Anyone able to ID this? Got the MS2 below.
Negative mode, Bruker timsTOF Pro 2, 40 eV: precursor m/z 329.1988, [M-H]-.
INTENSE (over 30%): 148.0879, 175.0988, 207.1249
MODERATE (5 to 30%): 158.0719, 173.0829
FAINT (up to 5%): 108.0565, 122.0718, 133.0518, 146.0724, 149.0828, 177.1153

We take [M-H]-, so the intact neutral weighs 329.1988 + 1.0073 = 330.2061 Da.
Of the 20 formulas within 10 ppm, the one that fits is C18H26N4O2 (+1.5 ppm, RDBE 8).
Interpretation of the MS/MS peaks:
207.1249 C10H15N4O-, loss of C8H10O
175.0988 C9H11N4-, loss of C9H14O2
173.0829 C9H9N4-, loss of C9H16O2
158.0719 C9H8N3-, loss of C9H17NO2
148.0879 C8H10N3-, loss of C10H15NO2
133.0518 C6H5N4-, loss of C12H20O2
108.0565 C5H6N3-, loss of C13H19NO2
Match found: C18H26N4O2 / C1CCCCC1=CC(=O)N1CC(OC)CC1c1nc(C2CC2)n[nH]1
